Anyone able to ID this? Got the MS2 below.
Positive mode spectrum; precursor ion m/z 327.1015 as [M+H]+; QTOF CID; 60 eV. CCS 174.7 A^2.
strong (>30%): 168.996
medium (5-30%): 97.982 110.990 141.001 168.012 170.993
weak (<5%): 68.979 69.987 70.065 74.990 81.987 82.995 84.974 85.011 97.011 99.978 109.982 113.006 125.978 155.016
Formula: C14H18N2O5S. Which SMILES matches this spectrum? c1cc(C(=O)NC2CCCN(C(=O)OC)C2)sc1C(=O)OC.
